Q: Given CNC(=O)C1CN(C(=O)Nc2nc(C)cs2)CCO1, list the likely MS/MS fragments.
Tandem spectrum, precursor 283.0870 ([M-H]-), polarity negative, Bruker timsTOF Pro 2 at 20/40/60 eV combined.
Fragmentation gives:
(86.025, 25.1)
(88.040, 16.4)
(109.040, 12.6)
(113.018, 31.7)
(114.020, 20.7)
(125.072, 25.9)
(143.083, 100.0)
(283.089, 46.9)
